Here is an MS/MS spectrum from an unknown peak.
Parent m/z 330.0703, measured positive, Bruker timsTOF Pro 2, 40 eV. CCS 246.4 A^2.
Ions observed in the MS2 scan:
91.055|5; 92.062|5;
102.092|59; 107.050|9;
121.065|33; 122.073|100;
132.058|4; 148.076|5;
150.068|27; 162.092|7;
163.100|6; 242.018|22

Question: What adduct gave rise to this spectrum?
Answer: [M+H]+
Question: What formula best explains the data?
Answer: C14H20BrNO3
Question: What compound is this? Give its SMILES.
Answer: CCCC(=O)N(C)C(CO)c1cc(OC)ccc1Br
